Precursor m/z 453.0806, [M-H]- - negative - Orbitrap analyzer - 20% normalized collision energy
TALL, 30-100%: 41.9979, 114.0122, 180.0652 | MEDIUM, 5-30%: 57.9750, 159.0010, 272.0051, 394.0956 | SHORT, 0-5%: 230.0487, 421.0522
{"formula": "C20H18N6O3S2", "fragments": "41.9979 CNO-", "name": "2,6-dimethoxy-N-{[3-(3-methyl[1,2,4]triazolo[3,4-b][1,3,4]thiadiazol-6-yl)phenyl]carbamothioyl}benzamide", "smiles": "COc1cccc(OC)c1C(=O)NC(=S)Nc1cccc(-c2nn3c(C)nnc3s2)c1"}
